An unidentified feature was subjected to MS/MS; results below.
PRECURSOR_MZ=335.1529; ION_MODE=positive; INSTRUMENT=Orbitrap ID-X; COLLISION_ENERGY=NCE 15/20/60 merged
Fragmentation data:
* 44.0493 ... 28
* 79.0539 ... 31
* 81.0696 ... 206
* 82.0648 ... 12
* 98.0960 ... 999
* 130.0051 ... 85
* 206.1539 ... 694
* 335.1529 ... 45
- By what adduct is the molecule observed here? [M+H]+
- Which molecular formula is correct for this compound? C18H23ClN2O2
- Putative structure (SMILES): O=C(C1CC=CCC1)N1CCC(COc2ccncc2Cl)CC1
- Name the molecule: 3-chloro-4-{[1-(cyclohex-3-ene-1-carbonyl)piperidin-4-yl]methoxy}pyridine
